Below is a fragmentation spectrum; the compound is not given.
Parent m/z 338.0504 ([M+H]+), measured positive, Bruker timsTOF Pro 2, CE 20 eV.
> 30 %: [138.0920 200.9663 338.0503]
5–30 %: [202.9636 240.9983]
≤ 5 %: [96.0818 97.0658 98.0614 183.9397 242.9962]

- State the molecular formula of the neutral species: C14H16BrN3O2
- Which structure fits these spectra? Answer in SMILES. Cc1noc(C)c1C(C)(C)NC(=O)c1ccncc1Br
